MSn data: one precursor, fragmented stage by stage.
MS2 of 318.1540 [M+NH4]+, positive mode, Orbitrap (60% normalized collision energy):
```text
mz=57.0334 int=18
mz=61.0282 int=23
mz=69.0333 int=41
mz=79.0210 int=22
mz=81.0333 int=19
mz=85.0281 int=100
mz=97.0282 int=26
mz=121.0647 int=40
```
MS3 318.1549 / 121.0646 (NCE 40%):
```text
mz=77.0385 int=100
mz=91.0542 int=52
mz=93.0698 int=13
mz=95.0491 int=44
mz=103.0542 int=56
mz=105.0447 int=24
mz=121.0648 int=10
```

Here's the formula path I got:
C14H24NO7+, minus C6H15NO6 gives C8H9O+
Formula: C14H20O7
Smiles: OCCc1ccc(OC2OC(CO)C(O)C(O)C2O)cc1
Name: Icariside D2
Reported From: Rhodiola crenulata
